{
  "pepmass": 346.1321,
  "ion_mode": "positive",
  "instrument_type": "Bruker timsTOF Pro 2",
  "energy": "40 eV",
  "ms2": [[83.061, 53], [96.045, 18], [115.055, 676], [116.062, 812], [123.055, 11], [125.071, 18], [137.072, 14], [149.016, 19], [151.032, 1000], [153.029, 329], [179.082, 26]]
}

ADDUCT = [M+H]+
FORMULA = C18H20ClN3O2
FRAGMENTS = 151.032 C9H8Cl+, 116.062 C9H8+, 115.055 C9H7+
SMILES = O=C(CCCc1nc(C2CC2)no1)N1CCC1c1ccc(Cl)cc1
